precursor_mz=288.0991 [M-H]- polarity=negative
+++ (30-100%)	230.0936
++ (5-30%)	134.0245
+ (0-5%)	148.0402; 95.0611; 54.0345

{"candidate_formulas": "C14H15N3O4 (+0.4 ppm), C12H17F2N3OS (+1.2 ppm), C8H21Cl2N5O2 (-3.0 ppm), C9H16ClN7O2 (+3.4 ppm), C15H11N7 (-4.2 ppm); 15 CHNOPSFCl formulas within 5 ppm", "formula": "C14H15N3O4", "fragments": "230.0936 C12H12N3O2-; 148.0402 C8H6NO2-; 134.0245 C7H4NO2-", "smiles": "Cc1cc(C(=O)Nc2cccc(OCC(=O)O)c2)n(C)n1", "instrument": "Orbitrap ID-X", "collision_energy": "30% (normalized)"}
